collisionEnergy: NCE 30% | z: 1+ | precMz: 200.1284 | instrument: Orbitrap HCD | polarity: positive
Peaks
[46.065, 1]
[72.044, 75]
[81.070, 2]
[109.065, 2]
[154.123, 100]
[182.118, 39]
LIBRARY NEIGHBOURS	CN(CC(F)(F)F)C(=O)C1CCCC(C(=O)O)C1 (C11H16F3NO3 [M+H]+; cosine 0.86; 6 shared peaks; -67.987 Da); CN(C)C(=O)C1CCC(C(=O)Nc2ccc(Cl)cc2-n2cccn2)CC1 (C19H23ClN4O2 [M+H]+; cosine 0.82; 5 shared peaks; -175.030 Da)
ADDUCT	[M+H]+
CANDIDATE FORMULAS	C10H17NO3 (+1.4 ppm)
FORMULA	C10H17NO3
PRECURSOR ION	C10H18NO3+
FRAGMENTS	182.118 C10H16NO2+, 154.123 C9H16NO+, 72.044 C3H6NO+
NEUTRAL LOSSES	H2O (water) to 182.118; CH2O2 (formic acid (or H2O + CO)) to 154.123
SMILES	CN(C)C(=O)C1CCC(C(=O)O)CC1
